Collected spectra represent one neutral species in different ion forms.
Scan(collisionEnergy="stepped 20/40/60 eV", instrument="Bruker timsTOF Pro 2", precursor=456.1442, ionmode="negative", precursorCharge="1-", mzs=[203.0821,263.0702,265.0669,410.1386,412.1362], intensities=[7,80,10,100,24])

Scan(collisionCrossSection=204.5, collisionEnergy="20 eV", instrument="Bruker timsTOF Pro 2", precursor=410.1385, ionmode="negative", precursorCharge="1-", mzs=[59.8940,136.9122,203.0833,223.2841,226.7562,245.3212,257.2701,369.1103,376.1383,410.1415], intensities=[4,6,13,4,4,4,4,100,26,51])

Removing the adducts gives 411.1460 from 456.1442 as [M+HCOO]-; 411.1458 from 410.1385 as [M-H]-.
FORMULA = C21H22ClN5O2
FRAGMENTS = from the [M-H]- precursor, 376.1383 C21H19ClN5-, 203.0833 C11H11N2O2-
NAME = N-{[2-chloro-6-(1H-imidazol-1-yl)phenyl]methyl}-2-({[(4-methylphenyl)methyl]carbamoyl}amino)acetamide
SMILES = Cc1ccc(CNC(=O)NCC(=O)NCc2c(Cl)cccc2-n2ccnc2)cc1
